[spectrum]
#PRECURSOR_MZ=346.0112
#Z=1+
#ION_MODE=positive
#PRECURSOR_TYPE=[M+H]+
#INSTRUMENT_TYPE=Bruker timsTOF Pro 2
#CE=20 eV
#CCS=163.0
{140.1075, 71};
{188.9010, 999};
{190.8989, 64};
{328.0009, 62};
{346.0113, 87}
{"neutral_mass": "345.0034", "precursor_ion": "C13H17BrNO3S+", "fragments": "328.0009 C13H15BrNO2S+; 188.9010 C5H2BrOS+; 140.1075 C8H14NO+", "neutral_losses": "H2O (water) to 328.0009", "formula": "C13H16BrNO3S", "rdbe": "6", "groups": "carboxylic acid, amide, piperidine, thiophene, aryl bromide", "name": "3-[1-(3-bromothiophene-2-carbonyl)piperidin-2-yl]propanoic acid", "smiles": "O=C(O)CCC1CCCCN1C(=O)c1sccc1Br"}
